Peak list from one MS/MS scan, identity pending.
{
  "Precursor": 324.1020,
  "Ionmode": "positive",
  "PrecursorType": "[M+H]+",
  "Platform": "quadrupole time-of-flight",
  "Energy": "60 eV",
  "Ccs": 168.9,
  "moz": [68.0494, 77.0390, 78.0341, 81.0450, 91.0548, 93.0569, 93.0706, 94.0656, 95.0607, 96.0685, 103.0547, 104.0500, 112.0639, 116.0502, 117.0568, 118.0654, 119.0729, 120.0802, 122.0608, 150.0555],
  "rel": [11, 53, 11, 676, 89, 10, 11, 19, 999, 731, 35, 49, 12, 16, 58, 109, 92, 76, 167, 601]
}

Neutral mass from [M+H]+: 324.1020 - 1.0073 = 323.0947 Da.
65 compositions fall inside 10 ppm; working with C14H17N3O4S (+2.3 ppm; RDBE 8).
Fragment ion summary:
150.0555 C8H8NO2+, loss of C6H10N2O2S
122.0608 C7H8NO+, loss of C7H10N2O3S
119.0729 C8H9N+, loss of C6H9N2O4S
118.0654 C8H8N+, loss of C6H10N2O4S
96.0685 C5H8N2+, loss of C9H10NO4S
95.0607 C5H7N2+, loss of C9H11NO4S
81.0450 C4H5N2+, loss of C10H13NO4S
Taken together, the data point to CCc1ccc(C(=O)O)cc1NS(=O)(=O)c1cnc(C)n1C (C14H17N3O4S).
